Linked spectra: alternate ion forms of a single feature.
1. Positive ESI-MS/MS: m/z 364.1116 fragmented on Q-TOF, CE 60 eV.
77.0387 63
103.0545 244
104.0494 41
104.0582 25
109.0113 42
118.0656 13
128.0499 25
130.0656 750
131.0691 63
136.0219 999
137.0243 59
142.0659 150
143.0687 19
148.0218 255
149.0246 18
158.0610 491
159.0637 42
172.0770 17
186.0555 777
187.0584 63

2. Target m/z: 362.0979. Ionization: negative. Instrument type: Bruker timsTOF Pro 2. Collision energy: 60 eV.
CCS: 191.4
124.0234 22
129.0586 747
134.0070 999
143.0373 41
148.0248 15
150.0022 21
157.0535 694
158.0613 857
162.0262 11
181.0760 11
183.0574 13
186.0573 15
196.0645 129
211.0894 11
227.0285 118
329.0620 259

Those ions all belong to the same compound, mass 363.1043 from 364.1116 as [M+H]+, 363.1052 from 362.0979 as [M-H]-.
1. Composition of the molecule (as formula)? C20H17N3O2S
2. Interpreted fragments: from the [M-H]- precursor, 329.0620 C19H11N3OS-; 158.0613 C10H8NO-; 157.0535 C10H7NO-; 134.0070 C7H4NS-; 129.0586 C9H7N-
3. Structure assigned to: N-[(1,3-benzothiazol-2-yl)methyl]-4-hydroxy-N,6-dimethylquinoline-3-carboxamide
4. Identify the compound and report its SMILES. c1cc2ncc(C(=O)N(C)Cc3nc4ccccc4s3)c(O)c2cc1C
